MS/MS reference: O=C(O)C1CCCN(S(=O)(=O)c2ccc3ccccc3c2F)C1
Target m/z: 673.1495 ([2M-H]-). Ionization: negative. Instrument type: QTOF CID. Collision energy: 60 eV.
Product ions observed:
181.102 [179]  191.017 [454] [C10H7O2S-]  272.075 [1000] [C15H14NO2S-]
336.072 [44] [C16H15FNO4S-]
CCS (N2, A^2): 229.9
